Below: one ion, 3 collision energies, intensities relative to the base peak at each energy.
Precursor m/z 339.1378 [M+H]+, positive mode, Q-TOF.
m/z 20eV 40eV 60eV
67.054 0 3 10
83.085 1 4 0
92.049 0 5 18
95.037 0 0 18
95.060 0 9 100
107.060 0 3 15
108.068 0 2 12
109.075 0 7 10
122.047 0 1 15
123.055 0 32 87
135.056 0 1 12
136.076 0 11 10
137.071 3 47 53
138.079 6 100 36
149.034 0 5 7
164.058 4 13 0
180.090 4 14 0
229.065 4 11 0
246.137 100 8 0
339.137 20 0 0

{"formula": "C16H22N2O4S", "smiles": "C1=CCCC1CC(=O)Nc1ccc(NS(=O)(=O)CC)c(OC)c1"}
